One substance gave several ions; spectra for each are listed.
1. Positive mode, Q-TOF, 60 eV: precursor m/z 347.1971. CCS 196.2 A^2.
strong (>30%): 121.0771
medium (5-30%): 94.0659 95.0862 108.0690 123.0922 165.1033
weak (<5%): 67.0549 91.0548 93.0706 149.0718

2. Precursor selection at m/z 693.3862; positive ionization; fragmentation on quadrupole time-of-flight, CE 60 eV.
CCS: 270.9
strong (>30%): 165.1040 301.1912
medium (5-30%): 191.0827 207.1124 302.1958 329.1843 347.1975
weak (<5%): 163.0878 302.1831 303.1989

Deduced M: 346.1898 from 347.1971 as [M+H]+; 346.1895 from 693.3862 as [2M+H]+.
FORMULA	C19H26N2O4
FRAGMENTS	from the [2M+H]+ precursor, 347.1975 C19H27N2O4+; 301.1912 C18H25N2O2+; 207.1124 C11H15N2O2+; 191.0827 C10H11N2O2+; 165.1040 C9H13N2O+
SMILES	c1(NC(=O)CC2(C(=O)O)CCCCCC2)ccc(N(C)C(C)=O)cc1
